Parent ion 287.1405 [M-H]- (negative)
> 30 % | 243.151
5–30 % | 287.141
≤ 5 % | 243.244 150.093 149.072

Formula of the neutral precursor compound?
C16H20N2O3
Can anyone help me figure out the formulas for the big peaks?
243.151 C15H19N2O-
Neutral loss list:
CO2 (carbon dioxide) to 243.151
Connectivity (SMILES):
Cc1nc(C(=O)N(C)CC2CC=CCC2)ccc1C(=O)O
Putative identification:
6-{[(cyclohex-3-en-1-yl)methyl](methyl)carbamoyl}-2-methylpyridine-3-carboxylic acid
Instrument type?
Bruker timsTOF Pro 2
CE:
20 eV
Collision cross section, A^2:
178.7
